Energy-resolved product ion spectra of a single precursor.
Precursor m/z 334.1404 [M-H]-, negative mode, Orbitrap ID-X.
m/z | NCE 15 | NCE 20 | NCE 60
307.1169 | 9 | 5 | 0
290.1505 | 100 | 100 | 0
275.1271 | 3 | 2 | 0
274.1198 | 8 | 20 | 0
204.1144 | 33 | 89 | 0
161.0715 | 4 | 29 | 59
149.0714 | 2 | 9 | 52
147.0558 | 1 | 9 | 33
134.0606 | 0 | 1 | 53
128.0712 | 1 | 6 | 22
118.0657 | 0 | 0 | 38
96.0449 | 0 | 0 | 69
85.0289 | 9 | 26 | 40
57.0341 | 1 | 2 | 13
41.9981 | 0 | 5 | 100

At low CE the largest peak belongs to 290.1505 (C15H20N3O3-); by high CE, 41.9981 (CNO-) is largest.
{"fragments": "290.1505 C15H20N3O3-; 274.1198 C14H16N3O3-; 204.1144 C11H14N3O-; 161.0715 C9H9N2O-; 149.0714 C8H9N2O-; 147.0558 C8H7N2O-; 134.0606 C8H8NO-; 128.0712 C6H10NO2-", "formula": "C16H21N3O5", "smiles": "COC(C)(C(=O)O)C(=O)N1CCN(c2ccc(C(N)=O)cc2)CC1"}
